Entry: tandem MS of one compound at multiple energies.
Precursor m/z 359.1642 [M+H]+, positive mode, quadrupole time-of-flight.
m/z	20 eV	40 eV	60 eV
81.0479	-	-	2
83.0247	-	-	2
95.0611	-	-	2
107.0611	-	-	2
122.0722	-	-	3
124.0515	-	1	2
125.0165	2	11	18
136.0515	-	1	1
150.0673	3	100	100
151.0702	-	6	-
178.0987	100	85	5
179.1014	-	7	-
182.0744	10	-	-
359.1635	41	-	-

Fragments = 125.0165 C7H6Cl+
Formula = C19H23ClN4O
Smiles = Cn1nc(C2CCC2)cc1NC(=O)N(Cc1ccc(Cl)cc1)C1CC1
